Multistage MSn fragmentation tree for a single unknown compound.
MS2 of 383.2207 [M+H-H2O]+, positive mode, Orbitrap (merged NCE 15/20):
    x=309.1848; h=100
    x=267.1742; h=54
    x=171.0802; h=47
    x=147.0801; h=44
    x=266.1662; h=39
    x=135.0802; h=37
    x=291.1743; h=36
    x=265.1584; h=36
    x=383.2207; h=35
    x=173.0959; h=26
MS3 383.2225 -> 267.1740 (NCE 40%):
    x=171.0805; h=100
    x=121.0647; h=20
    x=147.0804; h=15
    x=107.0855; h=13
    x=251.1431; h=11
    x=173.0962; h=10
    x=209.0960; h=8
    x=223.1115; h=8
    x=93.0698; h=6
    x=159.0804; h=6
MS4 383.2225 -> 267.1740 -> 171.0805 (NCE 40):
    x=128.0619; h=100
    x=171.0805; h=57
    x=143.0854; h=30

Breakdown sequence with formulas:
C24H31O4+ -(C5H8O3)-> C19H23O+ -(C7H12)-> C12H11O+
Which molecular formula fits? C24H32O5
What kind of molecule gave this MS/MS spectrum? Lipids and lipid-like molecules > Steroids and steroid derivatives > Pregnane steroids
Assigned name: deprodone propionate
Inferred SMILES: CCC(=O)OC1(C(C)=O)CCC2C3CCC4=CC(=O)C=CC4(C)C3C(O)CC21C
